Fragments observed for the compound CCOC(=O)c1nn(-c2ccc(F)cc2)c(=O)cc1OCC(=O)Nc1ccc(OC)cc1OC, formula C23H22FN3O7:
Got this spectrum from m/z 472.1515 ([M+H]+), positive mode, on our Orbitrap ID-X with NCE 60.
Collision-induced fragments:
- Dominant, above 30% of base peak: 123.0348 163.0624 [C9H9NO2+] 110.0396
- Intermediate, 5-30%: 151.0622 [C8H9NO2+] 113.0394 164.0702 [C9H10NO2+] 148.0390 [C8H6NO2+] 166.0860 [C9H12NO2+] 251.0459 [C11H8FN2O4+] 105.0695 162.0547 [C9H8NO2+] 137.0594 [C8H9O2+] 205.0405 [C10H6FN2O2+] 109.0642 [C7H9O+] 197.0370 122.0393 216.0644 95.0486 [C6H7O+] 149.0477 91.0539 [C7H7+]
